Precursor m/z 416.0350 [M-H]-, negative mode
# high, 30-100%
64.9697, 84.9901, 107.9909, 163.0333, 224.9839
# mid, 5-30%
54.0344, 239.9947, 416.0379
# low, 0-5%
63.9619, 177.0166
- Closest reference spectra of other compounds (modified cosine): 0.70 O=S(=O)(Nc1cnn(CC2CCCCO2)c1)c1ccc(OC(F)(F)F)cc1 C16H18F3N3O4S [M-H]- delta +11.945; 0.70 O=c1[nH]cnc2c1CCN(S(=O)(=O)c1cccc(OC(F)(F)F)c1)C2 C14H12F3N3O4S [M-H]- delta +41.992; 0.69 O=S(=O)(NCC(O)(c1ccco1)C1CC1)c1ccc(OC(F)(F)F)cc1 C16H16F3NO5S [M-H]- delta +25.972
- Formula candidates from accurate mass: C21H8F5NO3 (-0.4 ppm), C16H14F3N3O3S2 (-1.4 ppm), C23H8N5O2P (+1.7 ppm), C9H17ClF4N5O3PS (+2.0 ppm), C13H11Cl2F2N9O (-2.1 ppm); 130 CHNOPSFCl formulas within 5 ppm
- Elemental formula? C16H14F3N3O3S2
- IHD? 10
- Propose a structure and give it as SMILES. Cn1nc(-c2cccs2)cc1CNS(=O)(=O)c1ccc(OC(F)(F)F)cc1
- MS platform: Orbitrap ID-X
- Energy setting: 45% (normalized)
